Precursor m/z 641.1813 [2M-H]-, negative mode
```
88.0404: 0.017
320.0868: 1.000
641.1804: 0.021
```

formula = C12H14F3N3O4
groups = carboxylic acid; urea; pyridine; trifluoromethyl
name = 3-[({[2-(2,2,2-trifluoroethoxy)pyridin-3-yl]methyl}carbamoyl)amino]propanoic acid
smiles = c1cnc(OCC(F)(F)F)c(CNC(=O)NCCC(=O)O)c1
instrument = Bruker timsTOF Pro 2
collision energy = 20 eV
ccs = 227.6
